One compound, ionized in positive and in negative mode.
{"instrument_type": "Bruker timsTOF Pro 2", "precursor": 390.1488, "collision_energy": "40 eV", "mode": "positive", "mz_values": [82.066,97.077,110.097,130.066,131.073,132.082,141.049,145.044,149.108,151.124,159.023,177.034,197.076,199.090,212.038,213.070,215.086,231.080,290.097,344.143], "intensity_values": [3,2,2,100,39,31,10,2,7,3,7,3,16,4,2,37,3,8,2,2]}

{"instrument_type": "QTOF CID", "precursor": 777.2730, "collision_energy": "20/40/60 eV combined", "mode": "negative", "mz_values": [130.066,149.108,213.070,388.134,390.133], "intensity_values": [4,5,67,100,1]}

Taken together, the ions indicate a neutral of 389.1415 from 390.1488 as [M+H]+; 389.1401 from 777.2730 as [2M-H]-.
formula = C19H23N3O4S
fragments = from the [M+H]+ precursor, 197.076 C9H13N2OS+; 141.049 C6H9N2S+; 132.082 C9H10N+; 131.073 C9H9N+; 130.066 C9H8N+
smiles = CCc1nc(S(=O)(=O)N2Cc3ccccc3CC2C(=O)O)cn1CC1CC1
